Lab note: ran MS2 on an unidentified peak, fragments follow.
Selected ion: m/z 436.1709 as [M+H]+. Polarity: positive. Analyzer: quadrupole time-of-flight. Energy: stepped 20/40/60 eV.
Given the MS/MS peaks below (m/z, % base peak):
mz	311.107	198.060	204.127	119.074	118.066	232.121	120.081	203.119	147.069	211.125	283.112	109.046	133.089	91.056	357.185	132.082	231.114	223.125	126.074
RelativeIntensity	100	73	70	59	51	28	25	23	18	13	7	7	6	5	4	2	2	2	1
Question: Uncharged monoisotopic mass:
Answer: 435.1628
Question: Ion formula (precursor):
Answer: C21H27FN3O4S+
Question: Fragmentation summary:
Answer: 311.107 C14H19N2O4S+, 211.125 C11H16FN2O+, 109.046 C7H6F+
Question: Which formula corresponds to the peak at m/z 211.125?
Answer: C11H16FN2O+
Question: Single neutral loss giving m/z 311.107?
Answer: C7H8FN
Question: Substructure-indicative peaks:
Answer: 109.046 = fluorobenzyl
Question: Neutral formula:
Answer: C21H26FN3O4S
Question: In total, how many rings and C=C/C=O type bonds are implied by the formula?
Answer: 10
Question: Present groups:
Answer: amide, aniline nitrogen, sulfonamide, benzene ring, aryl fluoride
Question: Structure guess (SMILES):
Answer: c1ccc(C)c(N(CC(=O)N(CC)CC(=O)NCc2ccc(F)cc2)S(C)(=O)=O)c1
Question: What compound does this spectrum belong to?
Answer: 2-{N-ethyl-2-[N-(2-methylphenyl)methanesulfonamido]acetamido}-N-[(4-fluorophenyl)methyl]acetamide
